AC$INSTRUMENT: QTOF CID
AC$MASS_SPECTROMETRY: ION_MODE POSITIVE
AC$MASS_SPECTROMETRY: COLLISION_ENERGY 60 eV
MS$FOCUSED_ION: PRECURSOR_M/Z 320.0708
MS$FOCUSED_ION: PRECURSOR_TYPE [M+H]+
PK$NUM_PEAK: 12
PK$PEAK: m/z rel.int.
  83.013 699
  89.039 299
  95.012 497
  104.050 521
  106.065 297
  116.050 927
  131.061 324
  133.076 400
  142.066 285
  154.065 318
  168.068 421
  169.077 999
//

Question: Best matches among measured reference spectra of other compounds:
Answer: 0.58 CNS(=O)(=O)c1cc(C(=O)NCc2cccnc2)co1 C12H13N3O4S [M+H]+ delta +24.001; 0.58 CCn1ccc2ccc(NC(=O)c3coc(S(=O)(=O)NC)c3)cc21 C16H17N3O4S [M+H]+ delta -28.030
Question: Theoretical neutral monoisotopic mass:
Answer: 319.0627
Question: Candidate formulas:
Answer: C14H13N3O4S (+2.7 ppm), C13H18ClNO4S (-3.1 ppm), C17H9F4NO (+4.7 ppm), C15H6FN7O (+5.4 ppm), C7H16ClFN5O4P (+7.1 ppm); 71 CHNOPSFCl formulas within 10 ppm
Question: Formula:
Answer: C14H13N3O4S
Question: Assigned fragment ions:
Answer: 133.076 C8H9N2+; 116.050 C8H6N+; 95.012 C5H3O2+
Question: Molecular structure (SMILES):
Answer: CNS(=O)(=O)c1cc(C(=O)Nc2cccc3[nH]ccc23)co1
